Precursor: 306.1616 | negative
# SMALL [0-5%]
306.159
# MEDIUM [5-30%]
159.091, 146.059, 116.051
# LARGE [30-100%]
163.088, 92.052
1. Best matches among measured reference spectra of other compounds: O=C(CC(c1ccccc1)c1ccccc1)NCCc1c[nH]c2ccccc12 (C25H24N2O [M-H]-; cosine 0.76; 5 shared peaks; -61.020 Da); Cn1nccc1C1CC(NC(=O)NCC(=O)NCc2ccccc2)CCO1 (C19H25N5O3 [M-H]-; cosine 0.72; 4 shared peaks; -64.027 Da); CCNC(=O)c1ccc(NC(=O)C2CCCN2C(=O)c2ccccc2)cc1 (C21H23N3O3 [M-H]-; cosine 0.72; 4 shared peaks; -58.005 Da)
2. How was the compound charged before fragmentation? [M-H]-
3. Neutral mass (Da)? 307.1685
4. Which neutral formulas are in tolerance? C19H21N3O (+1.3 ppm), C9H22FN9S (-4.6 ppm), C12H18FN9 (+6.4 ppm), C13H26ClN3O3 (+8.5 ppm), C16H25N3OS (-9.6 ppm); 17 CHNOPSFCl formulas within 10 ppm
5. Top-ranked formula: C19H21N3O
6. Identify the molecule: N-[2-(1H-indol-3-yl)ethyl]-2-[methyl(phenyl)amino]acetamide
7. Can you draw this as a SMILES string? CN(CC(=O)NCCc1c[nH]c2ccccc12)c1ccccc1
8. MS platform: Bruker timsTOF Pro 2
9. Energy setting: 40 eV
10. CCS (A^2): 172.2
